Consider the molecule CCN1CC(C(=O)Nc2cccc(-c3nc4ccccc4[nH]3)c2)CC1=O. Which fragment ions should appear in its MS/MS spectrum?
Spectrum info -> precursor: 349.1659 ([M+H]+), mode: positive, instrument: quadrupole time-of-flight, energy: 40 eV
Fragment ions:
strong (>30%): 264.114 [C16H14N3O+] 292.109 [C17H14N3O2+]
medium (5-30%): 210.104 [C13H12N3+] 304.109 [C18H14N3O2+] 349.168 [C20H21N4O2+]
weak (<5%): 211.101
